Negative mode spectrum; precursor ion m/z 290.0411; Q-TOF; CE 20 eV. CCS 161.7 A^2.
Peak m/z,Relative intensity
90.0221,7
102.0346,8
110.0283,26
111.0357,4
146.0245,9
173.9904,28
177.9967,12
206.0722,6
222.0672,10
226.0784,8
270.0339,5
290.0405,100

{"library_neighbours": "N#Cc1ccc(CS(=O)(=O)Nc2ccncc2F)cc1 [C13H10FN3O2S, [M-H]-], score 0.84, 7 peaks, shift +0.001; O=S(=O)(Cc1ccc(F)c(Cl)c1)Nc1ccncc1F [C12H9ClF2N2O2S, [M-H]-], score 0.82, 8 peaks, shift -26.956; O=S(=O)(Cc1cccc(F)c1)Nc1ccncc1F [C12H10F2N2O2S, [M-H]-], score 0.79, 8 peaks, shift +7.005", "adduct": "[M-H]-", "neutral_mass": "291.0478", "formula": "C13H10FN3O2S", "fragments": "270.0339 C13H8N3O2S-; 177.9967 C8H4NO2S-; 173.9904 C5H3FN2O2S-; 102.0346 C7H4N-; 90.0221 C5H2N2-", "smiles": "N#Cc1ccc(CS(=O)(=O)Nc2ncccc2F)cc1"}
